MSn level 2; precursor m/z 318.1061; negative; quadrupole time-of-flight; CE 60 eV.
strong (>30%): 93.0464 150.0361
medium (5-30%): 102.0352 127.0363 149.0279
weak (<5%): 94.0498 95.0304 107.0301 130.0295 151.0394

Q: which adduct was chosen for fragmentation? [M-H]-
State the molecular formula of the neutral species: C16H15F2N3O2
Structure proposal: O=C(Cc1c(F)cccc1F)NCCC(=O)Nc1ccncc1
